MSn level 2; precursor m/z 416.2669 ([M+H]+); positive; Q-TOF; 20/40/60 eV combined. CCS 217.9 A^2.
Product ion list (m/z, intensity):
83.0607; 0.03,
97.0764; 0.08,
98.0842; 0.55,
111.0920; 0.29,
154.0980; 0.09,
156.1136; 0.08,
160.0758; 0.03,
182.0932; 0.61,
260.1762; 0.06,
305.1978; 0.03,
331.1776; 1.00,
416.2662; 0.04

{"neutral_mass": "415.2583", "candidate_formulas": "C22H33N5O3 (+3.1 ppm), C22H41NO2S2 (+4.2 ppm), C19H34F5N3O (-6.2 ppm), C19H35ClFN7 (-7.3 ppm); 46 CHNOPSFCl formulas within 10 ppm", "formula": "C22H33N5O3", "fragments": "331.1776 C17H23N4O3+, 182.0932 C8H12N3O2+, 98.0842 C5H10N2+", "groups": "amide, imide, tertiary amine, urea, benzene ring, piperazine", "smiles": "C1CN(CC(=O)Nc2cccc(C)c2C)CCN1CC(=O)NC(=O)NC1CCCC1"}
